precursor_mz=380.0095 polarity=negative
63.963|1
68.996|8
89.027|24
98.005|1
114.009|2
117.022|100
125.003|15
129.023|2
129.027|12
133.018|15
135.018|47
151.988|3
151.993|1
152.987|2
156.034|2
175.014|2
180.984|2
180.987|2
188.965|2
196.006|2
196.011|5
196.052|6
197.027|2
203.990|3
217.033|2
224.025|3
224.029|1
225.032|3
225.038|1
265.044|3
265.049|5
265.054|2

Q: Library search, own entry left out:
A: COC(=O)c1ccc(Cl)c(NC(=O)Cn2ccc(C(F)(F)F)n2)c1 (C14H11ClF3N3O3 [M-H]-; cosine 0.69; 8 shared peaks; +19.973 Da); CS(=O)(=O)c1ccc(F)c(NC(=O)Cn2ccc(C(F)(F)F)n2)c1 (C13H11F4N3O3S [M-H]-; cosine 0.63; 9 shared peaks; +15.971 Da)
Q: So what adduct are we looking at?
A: [M-H]-
Q: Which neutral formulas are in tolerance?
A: C13H11ClF3N3O3S (+1.6 ppm), C8H12Cl2F3N7OS (+3.8 ppm), C9H15F3N3O4PS2 (-6.8 ppm), C11H13FN3O7PS (-7.4 ppm); 173 CHNOPSFCl formulas within 10 ppm
Q: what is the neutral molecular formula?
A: C13H11ClF3N3O3S
Q: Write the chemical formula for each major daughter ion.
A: 203.990 C7H7ClNO2S-, 196.052 C11H6N3O-, 135.018 C4H2F3N2-, 129.027 C5H3F2N2-, 89.027 C6H3N-, 68.996 CF3-
Q: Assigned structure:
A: CS(=O)(=O)c1ccc(Cl)c(NC(=O)Cn2ccc(C(F)(F)F)n2)c1
Q: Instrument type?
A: Bruker timsTOF Pro 2
Q: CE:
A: 60 eV
Q: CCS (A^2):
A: 181.8
